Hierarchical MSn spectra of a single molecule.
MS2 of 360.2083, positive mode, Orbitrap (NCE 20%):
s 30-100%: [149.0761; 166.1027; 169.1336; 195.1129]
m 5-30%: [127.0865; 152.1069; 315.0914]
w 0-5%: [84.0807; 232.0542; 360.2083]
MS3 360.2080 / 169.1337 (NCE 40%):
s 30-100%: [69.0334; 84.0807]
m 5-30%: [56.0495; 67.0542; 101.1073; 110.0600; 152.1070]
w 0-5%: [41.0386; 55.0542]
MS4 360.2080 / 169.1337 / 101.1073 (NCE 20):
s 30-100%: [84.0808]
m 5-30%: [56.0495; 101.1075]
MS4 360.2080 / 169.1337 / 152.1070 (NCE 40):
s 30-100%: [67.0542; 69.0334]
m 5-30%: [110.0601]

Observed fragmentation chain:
C20H27FN3O2+, minus C11H10FNO gives C9H17N2O+, minus C4H4O gives C5H13N2+
C20H27FN3O2+, minus C11H10FNO gives C9H17N2O+, minus H3N gives C9H14NO+
{"adduct": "[M+H]+", "formula": "C20H26FN3O2", "smiles": "C1CC1C(=O)N1CCC(NC(=O)NCC2(c3ccc(F)cc3)CC2)CC1"}
